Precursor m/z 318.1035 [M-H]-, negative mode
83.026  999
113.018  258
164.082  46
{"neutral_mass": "319.1103", "formula": "C14H17N5O2S", "fragments": "164.082 C8H10N3O-, 113.018 C4H5N2S-", "smiles": "O=c1cc2c(nn1C)CCN(Cc1csc(NC(C)=O)n1)C2", "instrument": "Bruker timsTOF Pro 2", "collision_energy": "40 eV", "ccs": "181.6"}
